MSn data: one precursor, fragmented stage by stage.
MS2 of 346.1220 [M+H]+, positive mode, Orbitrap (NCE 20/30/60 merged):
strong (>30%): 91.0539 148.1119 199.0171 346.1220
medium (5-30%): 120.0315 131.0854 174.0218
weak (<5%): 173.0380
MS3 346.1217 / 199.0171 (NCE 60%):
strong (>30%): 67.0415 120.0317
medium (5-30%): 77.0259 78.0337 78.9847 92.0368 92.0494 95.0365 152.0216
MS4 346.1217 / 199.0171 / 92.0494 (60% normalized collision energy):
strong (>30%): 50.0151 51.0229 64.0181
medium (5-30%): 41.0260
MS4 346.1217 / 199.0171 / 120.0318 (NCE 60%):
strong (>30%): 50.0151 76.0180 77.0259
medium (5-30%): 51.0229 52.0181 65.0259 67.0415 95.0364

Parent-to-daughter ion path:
C17H20N3O3S+, minus C10H13N gives C7H7N2O3S+, minus CH3O2S gives C6H4N2O+
{"formula": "C17H19N3O3S", "smiles": "CC1(c2ccccc2)CN(C(=O)Nc2ccc(S(C)(=O)=O)cn2)C1"}
